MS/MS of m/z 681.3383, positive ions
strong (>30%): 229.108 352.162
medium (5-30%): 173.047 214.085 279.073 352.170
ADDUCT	[2M+Na]+
FORMULA	C18H23N3O3
RDBE	9
SMILES	Cc1ccc(OCc2nc(C3CC3)no2)c(C(=O)NCC(C)C)c1
INSTRUMENT	Bruker timsTOF Pro 2
COLLISION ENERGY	60 eV
CCS	256.6
